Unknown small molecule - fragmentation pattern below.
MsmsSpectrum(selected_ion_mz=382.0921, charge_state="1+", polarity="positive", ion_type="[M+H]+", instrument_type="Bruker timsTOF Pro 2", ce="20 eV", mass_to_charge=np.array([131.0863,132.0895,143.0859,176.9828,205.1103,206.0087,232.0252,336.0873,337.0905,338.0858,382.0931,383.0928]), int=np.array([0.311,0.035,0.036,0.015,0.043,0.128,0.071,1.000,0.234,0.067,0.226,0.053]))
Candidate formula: C18H17F2NO4S. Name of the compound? 1-(3,4-difluorobenzenesulfonyl)-4-phenylpiperidine-4-carboxylic acid. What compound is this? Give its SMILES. O=C(O)C1(c2ccccc2)CCN(S(=O)(=O)c2ccc(F)c(F)c2)CC1.
